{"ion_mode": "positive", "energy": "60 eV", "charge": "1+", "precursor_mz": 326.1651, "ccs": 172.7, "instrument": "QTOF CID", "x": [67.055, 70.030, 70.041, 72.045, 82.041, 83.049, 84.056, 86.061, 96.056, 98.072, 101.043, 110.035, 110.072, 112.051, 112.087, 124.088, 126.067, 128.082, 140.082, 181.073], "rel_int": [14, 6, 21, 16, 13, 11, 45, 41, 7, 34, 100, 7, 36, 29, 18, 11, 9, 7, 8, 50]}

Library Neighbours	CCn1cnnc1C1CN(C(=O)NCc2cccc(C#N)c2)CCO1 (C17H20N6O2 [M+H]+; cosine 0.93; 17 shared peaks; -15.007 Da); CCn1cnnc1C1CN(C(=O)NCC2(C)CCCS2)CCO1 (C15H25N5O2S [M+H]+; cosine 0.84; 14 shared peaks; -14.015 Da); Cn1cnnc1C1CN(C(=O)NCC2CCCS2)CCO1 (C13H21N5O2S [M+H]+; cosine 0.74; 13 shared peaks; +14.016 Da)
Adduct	[M+H]+
Formula	C14H23N5O2S
Fragments	181.073 C7H9N4O2+, 110.072 C5H8N3+, 101.043 C5H9S+, 86.061 C4H8NO+, 84.056 C3H6N3+
Smiles	CCn1cnnc1C1CN(C(=O)NCC2CCCS2)CCO1
